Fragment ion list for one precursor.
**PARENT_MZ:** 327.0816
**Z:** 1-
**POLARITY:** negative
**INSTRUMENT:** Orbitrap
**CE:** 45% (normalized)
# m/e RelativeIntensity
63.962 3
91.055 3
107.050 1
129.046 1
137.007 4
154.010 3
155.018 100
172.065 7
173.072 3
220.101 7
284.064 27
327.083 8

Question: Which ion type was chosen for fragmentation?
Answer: [M-H]-
Question: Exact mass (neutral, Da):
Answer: 328.0882
Question: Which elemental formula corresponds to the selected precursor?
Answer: C17H15N2O3S-
Question: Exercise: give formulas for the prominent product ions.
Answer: 284.064 C15H12N2O2S-, 172.065 C10H8N2O-, 155.018 C7H7O2S-, 154.010 C7H6O2S-, 137.007 C7H5OS-
Question: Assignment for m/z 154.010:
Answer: C7H6O2S-
Question: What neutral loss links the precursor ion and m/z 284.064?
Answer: C2H3O
Question: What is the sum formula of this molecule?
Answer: C17H16N2O3S
Question: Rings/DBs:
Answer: 11
Question: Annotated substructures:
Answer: aniline nitrogen; sulfonamide; benzene ring
Question: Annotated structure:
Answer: c1(S(=O)(=O)Nc2ccc(-c3cnc(C)o3)cc2)ccccc1C
